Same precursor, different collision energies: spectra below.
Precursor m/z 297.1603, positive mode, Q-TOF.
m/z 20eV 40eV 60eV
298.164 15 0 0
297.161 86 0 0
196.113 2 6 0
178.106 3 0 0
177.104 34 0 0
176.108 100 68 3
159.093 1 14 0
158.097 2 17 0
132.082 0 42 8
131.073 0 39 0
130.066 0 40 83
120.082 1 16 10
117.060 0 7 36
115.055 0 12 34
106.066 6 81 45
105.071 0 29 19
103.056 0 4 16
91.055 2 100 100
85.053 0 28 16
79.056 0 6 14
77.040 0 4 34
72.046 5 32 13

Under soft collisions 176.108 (C11H14NO+) leads; under hard collisions 91.055 (C7H7+) leads.
ADDUCT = [M+H]+
FRAGMENTS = 177.104 C10H13N2O+, 176.108 C11H14NO+, 159.093 C10H11N2+, 158.097 C11H12N+, 132.082 C9H10N+, 131.073 C9H9N+, 130.066 C9H8N+, 120.082 C8H10N+
FORMULA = C18H20N2O2
SMILES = O=C(CN1CCOCC1c1ccccc1)Nc1ccccc1
NAME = N-phenyl-2-(3-phenylmorpholin-4-yl)acetamide
